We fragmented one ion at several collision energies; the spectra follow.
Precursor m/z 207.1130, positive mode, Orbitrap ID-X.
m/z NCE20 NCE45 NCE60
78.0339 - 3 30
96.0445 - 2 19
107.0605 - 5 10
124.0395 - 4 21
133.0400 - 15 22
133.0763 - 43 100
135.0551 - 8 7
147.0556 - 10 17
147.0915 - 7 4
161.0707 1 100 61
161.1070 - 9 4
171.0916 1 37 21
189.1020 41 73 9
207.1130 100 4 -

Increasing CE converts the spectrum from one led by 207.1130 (C11H15N2O2+) to one led by 133.0763 (C8H9N2+).
{"adduct": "[M+H]+", "fragments": "189.1020 C11H13N2O+, 171.0916 C11H11N2+, 161.0707 C9H9N2O+, 147.0556 C8H7N2O+, 133.0763 C8H9N2+, 133.0400 C7H5N2O+, 124.0395 C6H6NO2+, 96.0445 C5H6NO+", "formula": "C11H14N2O2", "smiles": "O=C(O)c1cccnc1N1CCCCC1", "name": "2-Piperidinonicotinic acid"}
